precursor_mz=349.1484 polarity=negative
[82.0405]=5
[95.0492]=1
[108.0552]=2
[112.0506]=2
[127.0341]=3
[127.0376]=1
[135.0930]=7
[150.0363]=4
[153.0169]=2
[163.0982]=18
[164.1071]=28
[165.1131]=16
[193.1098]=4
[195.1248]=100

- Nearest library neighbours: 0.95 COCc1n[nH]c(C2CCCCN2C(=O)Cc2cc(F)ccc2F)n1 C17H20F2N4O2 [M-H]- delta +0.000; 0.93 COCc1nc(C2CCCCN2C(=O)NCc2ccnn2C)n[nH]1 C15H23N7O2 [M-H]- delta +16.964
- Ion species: [M-H]-
- Which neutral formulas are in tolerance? C17H20F2N4O2 (+0.7 ppm), C12H20F6N4O (+4.4 ppm), C16H25ClF2N2O2 (-4.5 ppm), C13H16F2N10 (+8.4 ppm), C17H25F3O2S (+8.4 ppm); 60 CHNOPSFCl formulas within 10 ppm
- Which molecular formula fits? C17H20F2N4O2
- Precursor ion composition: C17H19F2N4O2-
- Ring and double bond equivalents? 9
- Connectivity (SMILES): COCc1n[nH]c(C2CCCCN2C(=O)Cc2ccc(F)cc2F)n1
- Instrument: Bruker timsTOF Pro 2
- Collision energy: 60 eV
- CCS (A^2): 181.9
